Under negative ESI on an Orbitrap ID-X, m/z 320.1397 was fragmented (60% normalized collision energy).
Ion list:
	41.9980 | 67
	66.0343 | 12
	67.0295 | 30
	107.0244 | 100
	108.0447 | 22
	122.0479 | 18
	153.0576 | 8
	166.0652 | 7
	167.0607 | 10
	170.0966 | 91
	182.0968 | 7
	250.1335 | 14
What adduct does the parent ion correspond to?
[M-H]-
What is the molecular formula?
C19H19N3O2
Proposed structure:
CCCc1cc(C(=O)NN=Cc2ccc(C)o2)c2ccccc2n1
